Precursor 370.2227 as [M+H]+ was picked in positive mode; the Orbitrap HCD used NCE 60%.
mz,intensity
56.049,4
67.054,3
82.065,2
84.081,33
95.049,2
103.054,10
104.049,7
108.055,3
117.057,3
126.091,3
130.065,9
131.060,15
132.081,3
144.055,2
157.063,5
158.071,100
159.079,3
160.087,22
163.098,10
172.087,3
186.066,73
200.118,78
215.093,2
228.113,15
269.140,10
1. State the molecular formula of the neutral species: C20H27N5O2
2. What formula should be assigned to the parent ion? C20H28N5O2+
3. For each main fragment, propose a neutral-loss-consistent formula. 200.118 C12H14N3+; 186.066 C10H8N3O+; 160.087 C9H10N3+; 158.071 C9H8N3+; 84.081 C5H10N+
4. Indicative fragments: 84.081 = tetrahydropyridinium (piperidine type)
5. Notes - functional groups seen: amide, pyridine, piperidine, pyrazole
6. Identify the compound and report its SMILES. CC(=O)NC1CCCN(C(=O)c2cc(C3CC3)nc3c2cnn3C(C)C)C1
